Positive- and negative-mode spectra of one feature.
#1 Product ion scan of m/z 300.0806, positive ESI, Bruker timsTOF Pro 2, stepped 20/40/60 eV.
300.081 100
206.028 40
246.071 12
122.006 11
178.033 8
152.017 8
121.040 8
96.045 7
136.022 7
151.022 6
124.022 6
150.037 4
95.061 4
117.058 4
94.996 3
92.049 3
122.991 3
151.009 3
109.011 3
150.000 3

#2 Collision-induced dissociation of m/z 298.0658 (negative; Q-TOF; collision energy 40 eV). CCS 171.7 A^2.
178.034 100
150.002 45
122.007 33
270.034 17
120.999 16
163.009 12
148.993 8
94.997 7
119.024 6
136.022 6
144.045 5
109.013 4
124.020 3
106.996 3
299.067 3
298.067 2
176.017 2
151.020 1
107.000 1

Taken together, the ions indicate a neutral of 299.0733 from 300.0806 as [M+H]+, 299.0731 from 298.0658 as [M-H]-.
FORMULA	C15H13N3O2S
FRAGMENTS	from the [M+H]+ precursor, 246.071 C12H12N3OS+; 206.028 C10H8NO2S+; 178.033 C9H8NOS+; 152.017 C7H6NOS+; 122.006 C6H4NS+
SMILES	O=C1CCSc2ccc(C(=O)Nc3cccnc3)cc2N1
